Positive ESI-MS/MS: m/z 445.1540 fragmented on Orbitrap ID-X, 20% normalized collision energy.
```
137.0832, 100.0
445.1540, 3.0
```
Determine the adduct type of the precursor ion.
[M+H]+
Assigned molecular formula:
C21H24N4O5S
Structure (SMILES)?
COc1ccc(NS(=O)(=O)c2cc(-c3[nH]ncc3C(=O)N3CCCC3)oc2C)c(C)c1
Any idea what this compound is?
N-(4-METHOXY-2-METHYLPHENYL)-2-METHYL-5-[4-(PYRROLIDINE-1-CARBONYL)-1H-PYRAZOL-5-YL]FURAN-3-SULFONAMIDE
